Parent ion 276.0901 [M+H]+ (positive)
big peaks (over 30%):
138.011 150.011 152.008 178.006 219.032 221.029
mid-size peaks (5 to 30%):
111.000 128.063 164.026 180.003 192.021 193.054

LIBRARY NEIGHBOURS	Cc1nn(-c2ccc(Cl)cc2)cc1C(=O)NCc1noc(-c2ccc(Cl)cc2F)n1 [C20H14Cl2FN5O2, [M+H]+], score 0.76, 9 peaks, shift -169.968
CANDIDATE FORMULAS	C14H14ClN3O (+1.0 ppm), C6H18ClN5O3S (+3.4 ppm), C8H19Cl2N3O3 (+9.0 ppm); 33 CHNOPSFCl formulas within 10 ppm
FORMULA	C14H14ClN3O
FRAGMENTS	219.032 C11H8ClN2O+; 193.054 C10H10ClN2+; 111.000 C6H4Cl+
GROUPS	amide, benzene ring, pyrazole, aryl chloride
SMILES	Clc1ccc(-n2cc(C(=O)NC3CC3)c(C)n2)cc1
INSTRUMENT	Bruker timsTOF Pro 2
COLLISION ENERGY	40 eV
CCS	168.7
